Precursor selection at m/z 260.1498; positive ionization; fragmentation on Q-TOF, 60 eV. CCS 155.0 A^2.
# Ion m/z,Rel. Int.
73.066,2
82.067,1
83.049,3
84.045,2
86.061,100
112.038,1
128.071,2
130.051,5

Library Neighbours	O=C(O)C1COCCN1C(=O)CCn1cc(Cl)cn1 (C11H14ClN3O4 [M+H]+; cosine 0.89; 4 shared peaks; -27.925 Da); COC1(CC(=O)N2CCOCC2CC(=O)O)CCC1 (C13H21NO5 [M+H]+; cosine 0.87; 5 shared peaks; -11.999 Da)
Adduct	[M+H]+
Candidate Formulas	C8H17F4N5 (+2.0 ppm), C12H21NO5 (+2.1 ppm), C13H22FNOS (+7.4 ppm); 7 CHNOPSFCl formulas within 10 ppm
Formula	C12H21NO5
Fragments	130.051 C5H8NO3+; 86.061 C4H8NO+
Smiles	O(C)C(C)(C)CC(=O)N1CCOCC1CC(=O)O
